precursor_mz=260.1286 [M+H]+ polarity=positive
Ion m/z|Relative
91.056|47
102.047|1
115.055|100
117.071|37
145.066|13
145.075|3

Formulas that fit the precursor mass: C6H19FN5O3P (+1.4 ppm), C10H20F3NOS (-1.7 ppm), C15H17NO3 (+1.9 ppm), C9H18N5O2P (+5.8 ppm), C8H14FN7O2 (+7.8 ppm); 13 CHNOPSFCl formulas within 10 ppm
Which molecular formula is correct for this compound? C15H17NO3
Which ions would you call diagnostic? 91.056 = benzyl/tropylium
Give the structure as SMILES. O=C(O)C1CCN(C(=O)c2ccc3c(c2)CCC3)C1
Instrument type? Bruker timsTOF Pro 2
Which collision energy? 60 eV
Collision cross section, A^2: 161.5
